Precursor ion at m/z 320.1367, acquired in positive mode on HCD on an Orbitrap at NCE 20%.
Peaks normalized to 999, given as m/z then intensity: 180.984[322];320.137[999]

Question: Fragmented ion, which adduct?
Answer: [M+Na]+
Question: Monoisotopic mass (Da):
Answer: 297.1477
Question: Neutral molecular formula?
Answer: C17H19N3O2
